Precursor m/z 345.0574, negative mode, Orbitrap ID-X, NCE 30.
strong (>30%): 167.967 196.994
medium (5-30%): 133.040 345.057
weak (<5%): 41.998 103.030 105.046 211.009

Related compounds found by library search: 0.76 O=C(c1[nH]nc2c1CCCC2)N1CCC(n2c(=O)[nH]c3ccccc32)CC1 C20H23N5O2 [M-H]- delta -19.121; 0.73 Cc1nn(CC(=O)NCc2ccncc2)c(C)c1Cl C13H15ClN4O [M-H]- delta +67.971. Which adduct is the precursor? [M-H]-. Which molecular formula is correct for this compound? C16H15ClN4OS. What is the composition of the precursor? C16H14ClN4OS-. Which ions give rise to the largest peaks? 196.994 C8H6ClN2S-; 167.967 C7H3ClNS-; 133.040 C7H5N2O-. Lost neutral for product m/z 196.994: C8H8N2O. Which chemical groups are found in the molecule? amide, benzene ring, pyridine, thiazole, aryl chloride. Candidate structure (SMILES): CN(CC(=O)NCc1ccncc1)c1nc2c(Cl)cccc2s1.
